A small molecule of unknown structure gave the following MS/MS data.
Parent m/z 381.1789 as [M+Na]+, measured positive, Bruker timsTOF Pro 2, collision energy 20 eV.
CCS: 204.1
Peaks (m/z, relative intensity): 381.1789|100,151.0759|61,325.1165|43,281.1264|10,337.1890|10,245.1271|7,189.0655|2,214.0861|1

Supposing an [M+Na]+ ion, M works out to 381.1789 - 22.9892 = 358.1897 Da.
Taking C20H26N2O4 from the 53 candidates at 10 ppm (+1.2 ppm error, RDBE 9).
Going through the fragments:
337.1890 C19H26N2NaO2+, loss of carbon dioxide (CO2)
325.1165 C16H18N2NaO4+, loss of butene (C4H8)
281.1264 C15H18N2NaO2+, loss of C5H8O2
245.1271 C12H18N2NaO2+, loss of C8H8O2
151.0759 C9H11O2+, loss of C11H15N2NaO2
It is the C20H26N2O4 compound drawn as COc1ccc(COC(=O)c2cc(C3CC3)n(C(C)(C)C)n2)cc1OC.
